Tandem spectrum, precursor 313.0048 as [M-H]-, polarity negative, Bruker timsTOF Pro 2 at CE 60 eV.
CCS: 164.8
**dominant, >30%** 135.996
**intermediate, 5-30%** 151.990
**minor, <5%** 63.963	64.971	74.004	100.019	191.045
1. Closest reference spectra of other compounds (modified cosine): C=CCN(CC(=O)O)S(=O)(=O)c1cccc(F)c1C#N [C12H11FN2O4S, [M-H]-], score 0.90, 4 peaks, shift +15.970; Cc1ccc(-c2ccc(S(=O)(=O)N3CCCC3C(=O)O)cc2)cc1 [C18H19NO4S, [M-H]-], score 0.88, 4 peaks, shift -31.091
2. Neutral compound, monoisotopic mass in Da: 314.0128
3. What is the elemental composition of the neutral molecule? C12H11ClN2O4S
4. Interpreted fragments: 135.996 C7H3ClN-; 100.019 C7H2N-; 64.971 HO2S-
5. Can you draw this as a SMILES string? C=CCN(CC(=O)O)S(=O)(=O)c1ccc(Cl)cc1C#N
